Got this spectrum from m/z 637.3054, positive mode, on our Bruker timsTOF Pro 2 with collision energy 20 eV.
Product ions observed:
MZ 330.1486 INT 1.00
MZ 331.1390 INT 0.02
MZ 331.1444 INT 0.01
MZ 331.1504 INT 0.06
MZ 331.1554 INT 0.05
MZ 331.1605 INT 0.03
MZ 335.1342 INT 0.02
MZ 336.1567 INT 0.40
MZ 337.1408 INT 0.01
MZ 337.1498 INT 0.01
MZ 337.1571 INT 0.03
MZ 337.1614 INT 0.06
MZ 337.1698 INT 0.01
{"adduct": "[2M+Na]+", "neutral_mass": "307.1584", "formula": "C17H22FNO3"}
